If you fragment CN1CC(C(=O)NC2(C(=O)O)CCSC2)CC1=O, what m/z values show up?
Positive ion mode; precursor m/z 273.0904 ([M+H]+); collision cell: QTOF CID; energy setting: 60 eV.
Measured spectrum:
'68.0501': 7 = C4H6N+; '69.0580': 5 = C4H7N+; '70.0658': 28 = C4H8N+; '80.0503': 5 = C5H6N+; '83.0369': 2 = C4H5NO+; '85.0113': 100 = C4H5S+; '87.0269': 12 = C4H7S+; '98.0606': 81 = C5H8NO+; '102.0379': 52 = C4H8NS+
